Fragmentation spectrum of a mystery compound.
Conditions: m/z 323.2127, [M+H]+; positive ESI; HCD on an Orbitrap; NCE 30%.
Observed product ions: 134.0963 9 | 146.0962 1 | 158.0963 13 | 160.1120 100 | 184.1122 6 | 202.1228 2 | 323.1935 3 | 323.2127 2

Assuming [M+H]+, what neutral mass results? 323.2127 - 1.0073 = 322.2054 Da.
Note: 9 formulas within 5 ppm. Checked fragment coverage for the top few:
C18H27FN2O2 -0.7 ppm, 96%
C21H26N2O +2.8 ppm, 100%
C11H24F2N8O +4.1 ppm, 6%
Record: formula C21H26N2O; mass accuracy +2.8 ppm; RDBE 10; chosen by fragment support.
Proposed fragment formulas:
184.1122 C13H14N+, loss of C8H13NO
160.1120 C11H14N+, loss of C10H13NO
158.0963 C11H12N+, loss of C10H15NO
134.0963 C9H12N+, loss of C12H15NO
Bond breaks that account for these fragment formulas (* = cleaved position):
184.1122 *CC(*)Cn1c(C)c(C)c2ccccc21
160.1120 *Cn1c(C)c(C)c2ccccc21
158.0963 *Cn1c(C)c(C)c2ccccc21
134.0963 *CNc1ccc(C)c(C)c1
Compound: Cc1ccc(NCC(O)Cn2c(C)c(C)c3ccccc32)cc1C; Formula: C21H26N2O
